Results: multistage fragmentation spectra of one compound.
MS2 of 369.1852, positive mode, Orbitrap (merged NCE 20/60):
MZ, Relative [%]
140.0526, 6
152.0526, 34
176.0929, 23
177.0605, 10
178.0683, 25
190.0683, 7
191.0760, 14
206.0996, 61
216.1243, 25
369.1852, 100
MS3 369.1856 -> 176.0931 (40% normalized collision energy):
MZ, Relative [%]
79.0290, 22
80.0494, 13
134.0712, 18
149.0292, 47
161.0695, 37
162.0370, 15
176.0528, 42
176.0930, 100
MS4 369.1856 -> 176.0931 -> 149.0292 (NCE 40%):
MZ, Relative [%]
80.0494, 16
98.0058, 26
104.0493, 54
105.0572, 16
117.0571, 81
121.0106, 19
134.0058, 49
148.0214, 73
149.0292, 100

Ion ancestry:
C19H25N6S+ -(C11H15NS)-> C8H10N5+
Adduct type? [M+H]+. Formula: C19H24N6S. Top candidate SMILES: CCc1cc(N2CCCC(c3nc4c(s3)CCCC4)C2)n2ncnc2n1.
